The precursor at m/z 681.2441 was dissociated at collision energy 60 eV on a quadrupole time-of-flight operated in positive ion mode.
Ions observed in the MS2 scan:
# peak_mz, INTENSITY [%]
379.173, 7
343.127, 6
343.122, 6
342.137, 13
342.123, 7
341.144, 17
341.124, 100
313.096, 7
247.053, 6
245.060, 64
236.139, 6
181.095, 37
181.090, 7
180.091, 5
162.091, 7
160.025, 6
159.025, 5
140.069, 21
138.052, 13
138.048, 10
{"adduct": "[2M+H]+", "neutral_mass": "340.1181", "formula": "C12H19F3N4O2S", "precursor_ion": "C24H39F6N8O4S2+", "rdbe": "4", "smiles": "Cc1nc(S(=O)(=O)N2CCCN(CC(F)(F)F)CC2)cn1C"}
